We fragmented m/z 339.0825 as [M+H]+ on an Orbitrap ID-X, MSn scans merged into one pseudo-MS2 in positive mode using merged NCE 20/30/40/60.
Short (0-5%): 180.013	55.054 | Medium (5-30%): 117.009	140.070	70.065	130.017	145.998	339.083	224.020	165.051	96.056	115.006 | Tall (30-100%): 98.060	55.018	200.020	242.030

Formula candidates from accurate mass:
C14H14N2O8 (+0.6 ppm), C12H14ClF3N4O2 (-1.5 ppm), C11H15FN2O9 (-2.8 ppm), C23H14OS (-3.9 ppm), C9H14F4N2O7 (+4.5 ppm); 54 CHNOPSFCl formulas within 5 ppm
State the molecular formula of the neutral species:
C12H14ClF3N4O2
Fragment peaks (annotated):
242.030 C7H8ClF3N3O+, 224.020 C7H6ClF3N3+, 200.020 C5H6ClF3N3+, 140.070 C7H10NO2+, 130.017 C4H5ClN3+, 98.060 C5H8NO+, 70.065 C4H8N+, 55.018 C3H3O+
Compound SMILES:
O=C(CC1CCCC(=O)N1)Nc1nn(CC(F)(F)F)cc1Cl
